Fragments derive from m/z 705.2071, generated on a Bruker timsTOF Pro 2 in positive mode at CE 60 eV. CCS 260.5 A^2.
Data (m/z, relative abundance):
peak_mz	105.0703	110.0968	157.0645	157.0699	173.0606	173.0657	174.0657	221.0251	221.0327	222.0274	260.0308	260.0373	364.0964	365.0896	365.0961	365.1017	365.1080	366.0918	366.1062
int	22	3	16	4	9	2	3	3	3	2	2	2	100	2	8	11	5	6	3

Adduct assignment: [2M+Na]+. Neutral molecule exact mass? 341.1086. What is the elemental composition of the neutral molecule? C19H19NO3S. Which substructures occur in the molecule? methoxy, sulfonamide, benzene ring. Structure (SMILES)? COc1ccc(S(=O)(=O)NC(C)c2ccccc2)c2ccccc12.
